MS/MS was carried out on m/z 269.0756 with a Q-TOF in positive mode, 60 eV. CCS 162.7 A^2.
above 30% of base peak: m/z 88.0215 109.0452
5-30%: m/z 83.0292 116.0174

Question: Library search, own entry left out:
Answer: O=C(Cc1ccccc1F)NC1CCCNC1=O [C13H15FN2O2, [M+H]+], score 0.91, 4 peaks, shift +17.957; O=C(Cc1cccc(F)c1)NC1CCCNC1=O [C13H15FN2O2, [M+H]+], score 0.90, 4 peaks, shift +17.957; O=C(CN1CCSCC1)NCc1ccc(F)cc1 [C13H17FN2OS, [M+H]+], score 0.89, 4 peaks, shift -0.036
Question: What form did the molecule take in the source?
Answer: [M+H]+
Question: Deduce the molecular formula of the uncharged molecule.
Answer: C12H13FN2O2S
Question: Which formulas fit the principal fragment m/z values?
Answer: 109.0452 C7H6F+, 88.0215 C3H6NS+
Question: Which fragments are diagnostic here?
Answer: 109.0452 = fluorobenzyl
Question: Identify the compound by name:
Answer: N-[(3-fluorophenyl)methyl]-2-(4-oxo-1,3-thiazolidin-3-yl)acetamide
Question: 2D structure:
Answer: O=C(CN1CSCC1=O)NCc1cccc(F)c1
